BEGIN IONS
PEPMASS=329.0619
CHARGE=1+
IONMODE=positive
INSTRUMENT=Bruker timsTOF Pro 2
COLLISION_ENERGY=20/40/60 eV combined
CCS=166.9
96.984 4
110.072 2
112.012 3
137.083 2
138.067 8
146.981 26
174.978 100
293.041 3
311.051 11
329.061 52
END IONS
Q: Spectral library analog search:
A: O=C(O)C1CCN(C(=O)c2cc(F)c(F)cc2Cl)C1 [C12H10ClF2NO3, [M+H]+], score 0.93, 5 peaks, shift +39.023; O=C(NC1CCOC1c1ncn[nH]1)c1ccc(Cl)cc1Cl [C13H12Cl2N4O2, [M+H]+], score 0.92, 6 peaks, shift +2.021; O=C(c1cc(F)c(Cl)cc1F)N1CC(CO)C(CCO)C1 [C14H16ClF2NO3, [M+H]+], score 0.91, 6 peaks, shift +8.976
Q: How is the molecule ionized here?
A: [M+H]+
Q: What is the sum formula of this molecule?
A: C13H11ClF2N4O2
Q: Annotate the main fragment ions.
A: 311.051 C13H10ClF2N4O+, 174.978 C7H2ClF2O+, 146.981 C6H2ClF2+
Q: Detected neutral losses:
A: H2O (water) to 311.051
Q: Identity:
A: 2-chloro-4,5-difluoro-N-[(2R,3S)-2-(1H-1,2,4-triazol-5-yl)oxolan-3-yl]benzamide
Q: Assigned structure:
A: O=C(NC1CCOC1c1ncn[nH]1)c1cc(F)c(F)cc1Cl
